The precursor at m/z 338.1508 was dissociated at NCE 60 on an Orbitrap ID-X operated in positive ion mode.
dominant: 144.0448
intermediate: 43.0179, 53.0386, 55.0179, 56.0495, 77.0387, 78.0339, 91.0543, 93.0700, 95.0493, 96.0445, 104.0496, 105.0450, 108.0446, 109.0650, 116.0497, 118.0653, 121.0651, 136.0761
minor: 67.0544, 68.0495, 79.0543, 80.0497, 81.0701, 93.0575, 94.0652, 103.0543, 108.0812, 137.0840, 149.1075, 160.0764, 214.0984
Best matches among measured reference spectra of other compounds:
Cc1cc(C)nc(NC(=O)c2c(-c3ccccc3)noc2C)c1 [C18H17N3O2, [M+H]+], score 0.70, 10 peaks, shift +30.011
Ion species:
[M+H]+
Mass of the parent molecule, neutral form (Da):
337.1426
Candidate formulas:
C16H20FN3O4 (-0.8 ppm), C10H21FN7O3P (+2.3 ppm), C19H19N3O3 (+2.6 ppm); 28 CHNOPSFCl formulas within 5 ppm
Empirical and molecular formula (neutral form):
C19H19N3O3
SMILES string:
CCC(=NNC(=O)c1c(-c2ccccc2)noc1C)c1ccc(C)o1
